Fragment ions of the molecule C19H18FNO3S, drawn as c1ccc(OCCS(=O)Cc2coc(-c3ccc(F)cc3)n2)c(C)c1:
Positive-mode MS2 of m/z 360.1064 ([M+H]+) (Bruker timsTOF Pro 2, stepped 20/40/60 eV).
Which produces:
75.023 2 C6H3+
101.039 22 C8H5+
121.045 100
122.043 19
123.025 3
139.022 8 C7H7OS+
148.056 23 C9H7FN+
167.053 7 C9H11OS+
176.051 56 C10H7FNO+
177.058 29
284.109 5
360.106 7 C19H19FNO3S+
CCS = 176.9
